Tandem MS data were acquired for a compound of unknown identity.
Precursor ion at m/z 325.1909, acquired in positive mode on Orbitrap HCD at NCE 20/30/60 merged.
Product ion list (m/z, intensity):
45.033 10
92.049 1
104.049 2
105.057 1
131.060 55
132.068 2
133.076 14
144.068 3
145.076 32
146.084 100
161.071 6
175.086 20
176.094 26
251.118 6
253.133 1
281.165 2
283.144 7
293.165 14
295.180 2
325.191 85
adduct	[M+H]+
formula	C20H24N2O2
smiles	n1c(COc2cc(C)ccc2C(C)C)n(COC)c2ccccc12
